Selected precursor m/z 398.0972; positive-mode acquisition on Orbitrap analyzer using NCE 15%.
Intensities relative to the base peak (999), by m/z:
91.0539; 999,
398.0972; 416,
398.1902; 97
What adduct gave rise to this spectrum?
[M+H]+
From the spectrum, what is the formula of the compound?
C20H16FN3O3S
Structure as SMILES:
O=C1N(c2ccc(C)c(F)c2)c2ncccc2S(=O)(=O)N1Cc1ccccc1
What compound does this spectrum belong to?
2-BENZYL-4-(3-FLUORO-4-METHYLPHENYL)-2H-PYRIDO[2,3-E][1,2,4]THIADIAZIN-3(4H)-ONE 1,1-DIOXIDE
